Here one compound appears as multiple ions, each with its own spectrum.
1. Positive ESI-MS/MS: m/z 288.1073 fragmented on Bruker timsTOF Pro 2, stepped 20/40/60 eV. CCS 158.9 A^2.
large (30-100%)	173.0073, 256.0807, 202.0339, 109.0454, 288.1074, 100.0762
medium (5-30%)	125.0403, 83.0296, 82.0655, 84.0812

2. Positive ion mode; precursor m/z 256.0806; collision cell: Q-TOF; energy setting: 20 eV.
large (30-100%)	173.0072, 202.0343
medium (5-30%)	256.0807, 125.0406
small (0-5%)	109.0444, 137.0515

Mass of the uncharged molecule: 287.1000 from 288.1073 as [M+H]+; 287.0995 from 256.0806 as [M+H-CH3OH]+.
Q: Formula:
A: C13H18FNO3S
Q: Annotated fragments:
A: from the [M+H]+ precursor, 256.0807 C12H15FNO2S+, 202.0339 C8H9FNO2S+, 173.0073 C7H6FO2S+, 109.0454 C7H6F+, 100.0762 C5H10NO+
Q: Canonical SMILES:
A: c1(C)ccc(S(=O)(=O)N2CCC(OC)CC2)c(F)c1
